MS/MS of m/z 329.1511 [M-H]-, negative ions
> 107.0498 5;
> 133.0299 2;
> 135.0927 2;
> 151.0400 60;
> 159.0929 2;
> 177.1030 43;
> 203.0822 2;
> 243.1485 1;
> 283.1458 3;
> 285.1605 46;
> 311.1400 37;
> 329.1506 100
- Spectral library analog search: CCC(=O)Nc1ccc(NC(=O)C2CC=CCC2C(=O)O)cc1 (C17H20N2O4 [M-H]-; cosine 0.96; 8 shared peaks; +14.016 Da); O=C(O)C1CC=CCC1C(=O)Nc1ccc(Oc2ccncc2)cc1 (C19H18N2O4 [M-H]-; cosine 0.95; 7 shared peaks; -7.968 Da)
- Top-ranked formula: C18H22N2O4
- Can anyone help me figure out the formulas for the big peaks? 311.1400 C18H19N2O3-; 285.1605 C17H21N2O2-; 283.1458 C17H19N2O2-; 177.1030 C10H13N2O-; 151.0400 C8H7O3-; 107.0498 C7H7O-
- In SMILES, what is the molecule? CC(=O)Nc1c(C)ccc(NC(=O)C2CC=CCC2C(=O)O)c1C
- Which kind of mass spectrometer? Bruker timsTOF Pro 2
- Collision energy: 20 eV
- Collision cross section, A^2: 184.1
